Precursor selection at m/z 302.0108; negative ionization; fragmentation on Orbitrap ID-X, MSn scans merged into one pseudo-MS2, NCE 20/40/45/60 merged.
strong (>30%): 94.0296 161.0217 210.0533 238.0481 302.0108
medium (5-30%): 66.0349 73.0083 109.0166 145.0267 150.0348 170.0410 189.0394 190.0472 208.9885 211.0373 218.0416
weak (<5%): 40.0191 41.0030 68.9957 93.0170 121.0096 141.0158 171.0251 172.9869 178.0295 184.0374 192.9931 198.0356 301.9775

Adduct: [M-H]-
Formula: C12H8F3NO3S
Smiles: O=S(=O)(c1cccc(C(F)(F)F)c1)c1ccc(O)cn1
